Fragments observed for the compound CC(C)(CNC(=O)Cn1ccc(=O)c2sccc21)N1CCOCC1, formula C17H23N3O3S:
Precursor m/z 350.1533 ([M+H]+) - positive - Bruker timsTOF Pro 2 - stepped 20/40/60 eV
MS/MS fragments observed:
136.022 (9%)
138.002 (3%)
142.123 (3%)
152.018 (34%)
159.151 (6%)
164.018 (46%)
192.012 (21%)
263.085 (65%)
265.087 (3%)
350.154 (100%)
Collision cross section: 148.5
